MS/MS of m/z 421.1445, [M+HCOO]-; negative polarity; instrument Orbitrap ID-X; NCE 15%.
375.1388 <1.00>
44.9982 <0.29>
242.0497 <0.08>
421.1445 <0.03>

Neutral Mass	376.1457
Formula	C19H24N2O4S
Precursor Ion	C20H25N2O6S-
Smiles	O=C(NCC(=O)N1CCCc2ccccc21)C1CC12CCS(=O)(=O)CC2
